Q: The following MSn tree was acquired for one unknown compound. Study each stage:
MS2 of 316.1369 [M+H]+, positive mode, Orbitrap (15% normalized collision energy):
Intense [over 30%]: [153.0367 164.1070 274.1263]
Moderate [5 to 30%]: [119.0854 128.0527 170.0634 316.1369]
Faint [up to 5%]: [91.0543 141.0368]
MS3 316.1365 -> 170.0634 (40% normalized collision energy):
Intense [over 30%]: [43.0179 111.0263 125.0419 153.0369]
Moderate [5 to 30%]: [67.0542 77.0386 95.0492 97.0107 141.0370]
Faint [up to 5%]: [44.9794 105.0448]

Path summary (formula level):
C18H22NO2S+ -(C10H10O)-> C8H12NOS+
Formula: C18H21NO2S
Smiles: CCC(C(=O)NCCc1ccc(C(C)=O)s1)c1ccccc1
